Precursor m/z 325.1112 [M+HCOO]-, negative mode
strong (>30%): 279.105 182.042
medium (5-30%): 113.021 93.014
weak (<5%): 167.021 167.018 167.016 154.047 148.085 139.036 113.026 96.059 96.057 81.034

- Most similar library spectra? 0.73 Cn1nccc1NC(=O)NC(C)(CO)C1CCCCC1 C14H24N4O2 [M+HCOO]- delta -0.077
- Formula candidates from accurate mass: C13H14F2N4O (-2.0 ppm), C11H22ClN2O2P (+8.0 ppm), C12H19ClF2N2O (-8.6 ppm); 22 CHNOPSFCl formulas within 10 ppm
- Neutral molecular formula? C13H14F2N4O
- For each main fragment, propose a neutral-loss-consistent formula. 279.105 C13H13F2N4O-, 182.042 C9H6F2NO-, 113.021 C6H3F2-, 93.014 C6H2F-
- What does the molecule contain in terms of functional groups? urea; benzene ring; pyrazole; aryl fluoride
- Structure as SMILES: c1c(NC(=O)NC(C)c2ccc(F)c(F)c2)cnn1C
- Instrument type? Bruker timsTOF Pro 2
- Collision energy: stepped 20/40/60 eV
- CCS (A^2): 176.0
